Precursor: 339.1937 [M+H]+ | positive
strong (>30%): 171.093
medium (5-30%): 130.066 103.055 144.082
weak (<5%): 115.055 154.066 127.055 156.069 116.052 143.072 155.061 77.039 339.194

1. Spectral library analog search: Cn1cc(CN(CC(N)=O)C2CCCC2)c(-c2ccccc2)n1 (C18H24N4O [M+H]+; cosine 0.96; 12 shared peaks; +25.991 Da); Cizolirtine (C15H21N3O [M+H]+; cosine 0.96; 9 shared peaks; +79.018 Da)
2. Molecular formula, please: C18H22N6O
3. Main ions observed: 171.093 C11H11N2+, 154.066 C11H8N+
4. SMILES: Cn1cc(CN2CCC(O)(Cn3ccnn3)C2)c(-c2ccccc2)n1
5. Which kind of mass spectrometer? Bruker timsTOF Pro 2
6. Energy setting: 20/40/60 eV combined
7. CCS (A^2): 178.4
